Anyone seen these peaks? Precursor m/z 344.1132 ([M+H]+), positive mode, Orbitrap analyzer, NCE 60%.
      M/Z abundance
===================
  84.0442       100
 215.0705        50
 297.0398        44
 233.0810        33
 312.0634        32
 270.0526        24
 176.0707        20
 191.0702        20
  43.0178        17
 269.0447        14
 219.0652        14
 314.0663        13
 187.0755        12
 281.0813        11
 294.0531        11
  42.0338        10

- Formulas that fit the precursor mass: C9H19F2N7OS2 (-0.4 ppm), C18H17NO6 (+1.0 ppm), C11H23ClN3O5P (-1.3 ppm), C19H21NOS2 (-1.6 ppm), C16H22FNO2S2 (-4.9 ppm); 35 CHNOPSFCl formulas within 5 ppm
- Assigned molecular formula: C18H17NO6
- Natural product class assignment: Polyketides; Aromatic polyketides
- Please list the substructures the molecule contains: ketone; phenol; benzene ring
- Can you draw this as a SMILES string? CC(=O)c1c(O)c(C)c(O)c2c1OC1=CC(=O)C(=C(C)N)C(=O)C12C
- Name: Usenamine A
